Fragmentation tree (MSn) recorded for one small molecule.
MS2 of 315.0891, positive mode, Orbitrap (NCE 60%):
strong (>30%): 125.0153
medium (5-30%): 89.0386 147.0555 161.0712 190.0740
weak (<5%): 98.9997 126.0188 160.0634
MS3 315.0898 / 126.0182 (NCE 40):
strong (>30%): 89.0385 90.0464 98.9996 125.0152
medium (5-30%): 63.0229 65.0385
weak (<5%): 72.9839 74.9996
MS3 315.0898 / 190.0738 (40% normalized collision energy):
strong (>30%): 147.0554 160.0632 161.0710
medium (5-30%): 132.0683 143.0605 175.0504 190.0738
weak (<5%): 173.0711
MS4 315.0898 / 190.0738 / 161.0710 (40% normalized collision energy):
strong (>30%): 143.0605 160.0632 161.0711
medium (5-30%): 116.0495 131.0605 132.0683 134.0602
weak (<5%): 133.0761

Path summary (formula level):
C17H16ClN2O2+, minus C7H6Cl gives C10H10N2O2+, minus CHO gives C9H9N2O+
adduct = [M+H]+
formula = C17H15ClN2O2
smiles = COc1cc(N)c2nc(OCc3cccc(Cl)c3)ccc2c1
